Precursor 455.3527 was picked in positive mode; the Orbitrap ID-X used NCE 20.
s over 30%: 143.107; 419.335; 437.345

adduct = [M+H-2H2O]+
neutral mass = 490.3658
precursor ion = C30H47O3+
fragments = 437.345 C30H45O2+, 419.335 C30H43O+, 143.107 C8H15O2+
formula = C30H50O5
rdbe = 6
groups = alcohol; steroid-type tetracycle
smiles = CC(C)(O)C1CCC(C)(C2C(O)CC3(C)C4CC(O)C5C(C)(C)C(O)CCC56CC46CCC23C)O1
name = Cycloastragenol
main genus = Astragalus
